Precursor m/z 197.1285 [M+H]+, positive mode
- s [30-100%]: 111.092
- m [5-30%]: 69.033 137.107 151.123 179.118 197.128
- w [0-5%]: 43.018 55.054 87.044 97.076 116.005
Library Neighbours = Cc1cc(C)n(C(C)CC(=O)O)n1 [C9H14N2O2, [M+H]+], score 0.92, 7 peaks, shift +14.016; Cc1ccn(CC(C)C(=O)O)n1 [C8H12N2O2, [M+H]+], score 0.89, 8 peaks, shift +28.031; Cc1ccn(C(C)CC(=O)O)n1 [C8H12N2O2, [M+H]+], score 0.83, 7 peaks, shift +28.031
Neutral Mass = 196.1212
Formula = C10H16N2O2
Precursor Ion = C10H17N2O2+
Fragments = 179.118 C10H15N2O+, 151.123 C9H15N2+, 137.107 C8H13N2+, 111.092 C6H11N2+, 97.076 C5H9N2+, 87.044 C4H7O2+, 69.033 C4H5O+, 43.018 C2H3O+
Name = 3-(3,4,5-Trimethyl-pyrazol-1-yl)-butyric acid
Smiles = Cc1nn(C(C)CC(=O)O)c(C)c1C
Instrument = Orbitrap ID-X
Collision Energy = NCE 30
